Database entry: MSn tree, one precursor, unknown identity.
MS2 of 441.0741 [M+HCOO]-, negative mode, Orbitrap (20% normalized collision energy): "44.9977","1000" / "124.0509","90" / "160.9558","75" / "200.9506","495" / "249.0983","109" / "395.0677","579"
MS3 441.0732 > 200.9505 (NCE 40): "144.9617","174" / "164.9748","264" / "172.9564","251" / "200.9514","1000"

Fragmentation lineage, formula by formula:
C18H19Cl2N4O5- -(C10H16N4O3)-> C8H3Cl2O2-
formula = C17H18Cl2N4O3
name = N-(1-{1-[2-(2,4-dichlorophenoxy)acetyl]pyrrolidin-3-yl}-1H-pyrazol-4-yl)acetamide
smiles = CC(=O)Nc1cnn(C2CCN(C(=O)COc3ccc(Cl)cc3Cl)C2)c1
